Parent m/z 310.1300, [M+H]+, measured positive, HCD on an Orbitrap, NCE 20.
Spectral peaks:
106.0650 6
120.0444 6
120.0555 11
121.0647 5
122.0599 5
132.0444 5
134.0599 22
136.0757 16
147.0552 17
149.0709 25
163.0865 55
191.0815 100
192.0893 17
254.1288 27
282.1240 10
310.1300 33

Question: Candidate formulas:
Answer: C16H15N5O2 (+0.5 ppm), C13H19ClF3N3 (+2.5 ppm), C10H21Cl2N7 (-2.7 ppm); 16 CHNOPSFCl formulas within 5 ppm
Question: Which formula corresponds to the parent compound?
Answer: C16H15N5O2
Question: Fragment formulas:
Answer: 191.0815 C10H11N2O2+; 163.0865 C9H11N2O+; 149.0709 C8H9N2O+
Question: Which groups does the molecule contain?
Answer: amide, methoxy, benzene ring
Question: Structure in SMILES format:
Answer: c1ccc(C=NNC(=O)Cn2nc3ccccc3n2)c(OC)c1
